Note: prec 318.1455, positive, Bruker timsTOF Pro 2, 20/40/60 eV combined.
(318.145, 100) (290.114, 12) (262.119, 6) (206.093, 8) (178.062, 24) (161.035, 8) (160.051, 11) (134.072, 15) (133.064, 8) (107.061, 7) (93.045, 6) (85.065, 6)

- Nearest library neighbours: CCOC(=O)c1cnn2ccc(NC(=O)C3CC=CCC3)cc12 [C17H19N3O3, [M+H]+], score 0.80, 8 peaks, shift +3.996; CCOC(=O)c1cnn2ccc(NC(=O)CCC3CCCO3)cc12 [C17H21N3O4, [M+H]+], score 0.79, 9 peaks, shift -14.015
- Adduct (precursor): [M+H]+
- Formula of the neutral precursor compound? C16H19N3O4
- Note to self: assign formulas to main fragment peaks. 290.114 C14H16N3O4+; 206.093 C10H12N3O2+; 178.062 C8H8N3O2+; 160.051 C8H6N3O+; 134.072 C7H8N3+
- Which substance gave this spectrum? ethyl 5-(oxane-2-amido)pyrazolo[1,5-a]pyridine-3-carboxylate
- Annotation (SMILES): CCOC(=O)c1cnn2ccc(NC(=O)C3CCCCO3)cc12
